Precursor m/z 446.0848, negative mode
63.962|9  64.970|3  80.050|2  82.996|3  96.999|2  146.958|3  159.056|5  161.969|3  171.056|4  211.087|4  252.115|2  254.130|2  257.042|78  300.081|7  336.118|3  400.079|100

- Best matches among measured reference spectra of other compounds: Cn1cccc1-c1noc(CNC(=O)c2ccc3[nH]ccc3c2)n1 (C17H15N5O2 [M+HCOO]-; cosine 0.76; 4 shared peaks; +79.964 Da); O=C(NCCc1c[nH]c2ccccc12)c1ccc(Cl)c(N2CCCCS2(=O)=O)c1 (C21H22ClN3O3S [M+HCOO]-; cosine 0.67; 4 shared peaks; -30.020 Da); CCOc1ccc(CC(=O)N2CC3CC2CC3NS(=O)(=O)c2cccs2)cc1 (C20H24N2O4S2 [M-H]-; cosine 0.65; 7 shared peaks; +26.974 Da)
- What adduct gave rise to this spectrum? [M+HCOO]-
- MONOISOTOPIC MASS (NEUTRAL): 401.0868
- Candidate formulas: C15H15F3N5O3P (+0.3 ppm), C19H19N3O3S2 (-0.5 ppm), C19H16F5NOS (-1.7 ppm), C21H20ClNO3S (+3.4 ppm); 91 CHNOPSFCl formulas within 5 ppm
- Elemental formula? C19H19N3O3S2
- Enter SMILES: O=S(=O)(NC1CC2CC1CN2C(=O)c1ccc2cc[nH]c2c1)c1cccs1
- Instrument: Orbitrap ID-X, MSn scans merged into one pseudo-MS2
- Which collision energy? NCE 15/20/40/60 merged
